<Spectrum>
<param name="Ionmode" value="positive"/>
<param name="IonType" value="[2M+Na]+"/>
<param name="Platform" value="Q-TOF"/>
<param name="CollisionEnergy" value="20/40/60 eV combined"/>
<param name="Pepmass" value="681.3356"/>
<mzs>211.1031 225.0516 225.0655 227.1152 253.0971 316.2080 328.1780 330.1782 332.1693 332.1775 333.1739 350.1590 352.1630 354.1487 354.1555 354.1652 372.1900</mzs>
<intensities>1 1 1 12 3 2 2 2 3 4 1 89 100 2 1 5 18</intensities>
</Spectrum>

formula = C18H23N3O3
precursor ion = C36H46N6NaO6+
groups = amide, urea, benzene ring
smiles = O=C(NCC(=O)N1CCc2ccccc21)N1CC2(CCOCC2)C1
